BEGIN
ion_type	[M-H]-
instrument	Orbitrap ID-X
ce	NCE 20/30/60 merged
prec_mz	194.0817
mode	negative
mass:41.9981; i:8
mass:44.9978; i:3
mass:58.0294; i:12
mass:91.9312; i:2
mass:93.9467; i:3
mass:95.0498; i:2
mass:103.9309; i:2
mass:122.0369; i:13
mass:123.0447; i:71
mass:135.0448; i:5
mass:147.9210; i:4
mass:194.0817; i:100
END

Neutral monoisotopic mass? 195.0895. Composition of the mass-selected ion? C10H12NO3-. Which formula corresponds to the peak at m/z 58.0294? C2H4NO-. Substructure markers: 41.9981 = cyanate. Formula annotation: C10H13NO3. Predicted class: Benzenediols. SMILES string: CC(=O)NCCc1ccc(O)c(O)c1. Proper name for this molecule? N-Acetyldopamine.
